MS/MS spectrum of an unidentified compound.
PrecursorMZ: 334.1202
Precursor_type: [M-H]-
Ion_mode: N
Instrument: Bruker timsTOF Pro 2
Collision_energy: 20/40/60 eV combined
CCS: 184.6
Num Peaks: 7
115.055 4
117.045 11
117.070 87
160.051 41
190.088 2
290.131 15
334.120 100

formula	C19H17N3O3
groups	carboxylic acid, amide, benzene ring, pyridine, pyrrolidine, pyrazole
name	(3S,4R)-4-phenyl-1-{pyrazolo[1,5-a]pyridine-3-carbonyl}pyrrolidine-3-carboxylic acid
smiles	O=C(O)C1CN(C(=O)c2cnn3ccccc23)CC1c1ccccc1
